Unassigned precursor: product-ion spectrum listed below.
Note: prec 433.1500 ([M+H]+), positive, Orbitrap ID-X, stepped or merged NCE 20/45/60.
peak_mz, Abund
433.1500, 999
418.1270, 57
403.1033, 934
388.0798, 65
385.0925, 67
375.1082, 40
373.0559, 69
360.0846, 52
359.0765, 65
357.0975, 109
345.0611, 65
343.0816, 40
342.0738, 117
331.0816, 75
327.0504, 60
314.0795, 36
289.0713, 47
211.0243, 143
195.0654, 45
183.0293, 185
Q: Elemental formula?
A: C22H24O9
Q: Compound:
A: Hibiscetin heptamethyl ether
Q: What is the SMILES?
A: COc1cc(-c2oc3c(OC)c(OC)cc(OC)c3c(=O)c2OC)cc(OC)c1OC
Q: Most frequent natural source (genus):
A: Murraya
